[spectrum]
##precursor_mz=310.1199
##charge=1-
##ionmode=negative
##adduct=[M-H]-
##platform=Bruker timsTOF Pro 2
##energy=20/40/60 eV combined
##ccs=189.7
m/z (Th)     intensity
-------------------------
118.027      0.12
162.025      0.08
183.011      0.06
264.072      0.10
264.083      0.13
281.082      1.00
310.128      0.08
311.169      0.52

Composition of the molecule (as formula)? C17H17N3O3. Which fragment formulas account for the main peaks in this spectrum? 264.083 C15H10N3O2-. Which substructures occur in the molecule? amide; alcohol; benzene ring; pyridine; imidazole. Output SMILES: CCOc1ccc(NC(=O)c2ccn3ccnc3c2)cc1CO.
